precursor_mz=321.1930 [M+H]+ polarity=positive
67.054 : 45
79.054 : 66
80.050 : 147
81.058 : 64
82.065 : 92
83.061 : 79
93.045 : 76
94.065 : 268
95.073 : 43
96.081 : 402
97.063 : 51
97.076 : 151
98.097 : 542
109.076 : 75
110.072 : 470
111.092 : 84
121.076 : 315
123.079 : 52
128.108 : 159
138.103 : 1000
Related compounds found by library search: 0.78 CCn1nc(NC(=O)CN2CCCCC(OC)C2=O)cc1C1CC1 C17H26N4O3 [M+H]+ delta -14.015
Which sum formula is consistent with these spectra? C16H24N4O3
Functional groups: amide, lactam, methoxy, pyrazole
Translate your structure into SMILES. C1CCCC(OC)C(=O)N1CC(=O)Nc1c2c(nn1C)CCC2
Instrument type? Bruker timsTOF Pro 2
Collision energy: 60 eV
Collision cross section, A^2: 177.5
